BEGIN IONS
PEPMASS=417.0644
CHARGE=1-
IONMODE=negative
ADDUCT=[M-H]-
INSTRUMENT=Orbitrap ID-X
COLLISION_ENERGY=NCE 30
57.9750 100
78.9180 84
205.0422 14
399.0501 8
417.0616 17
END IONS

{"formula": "C20H23BrN2OS", "groups": "amide; benzene ring; aryl bromide", "smiles": "CN(Cc1ccccc1)C(=S)NC(=O)c1ccc(C(C)(C)C)c(Br)c1"}
